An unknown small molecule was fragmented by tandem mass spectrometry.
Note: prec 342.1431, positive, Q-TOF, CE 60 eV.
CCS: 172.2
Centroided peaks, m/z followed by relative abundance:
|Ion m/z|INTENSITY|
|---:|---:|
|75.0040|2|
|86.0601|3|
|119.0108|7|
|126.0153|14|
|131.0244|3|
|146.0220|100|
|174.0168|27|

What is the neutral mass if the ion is [M+H]+? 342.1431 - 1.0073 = 341.1358 Da.
Elemental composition C16H18F3N3O2 (+2.1 ppm, RDBE 8), picked from 58 formulas within 10 ppm.
Major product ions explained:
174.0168 C7H3F3NO+, loss of C9H16N2O
146.0220 C6H3F3N+, loss of C10H16N2O2
131.0244 C7H3N2O+, loss of C9H16F3NO
126.0153 C6H2F2N+, loss of C10H17FN2O2
The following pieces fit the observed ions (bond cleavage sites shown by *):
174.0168 *C(=O)c1cnccc1C(F)(F)F
146.0220 *c1cnccc1C(F)(F)F
The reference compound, O=C(c1cnccc1C(F)(F)F)N1CCC(N2CCCC2=O)CC1, has the formula C16H18F3N3O2.
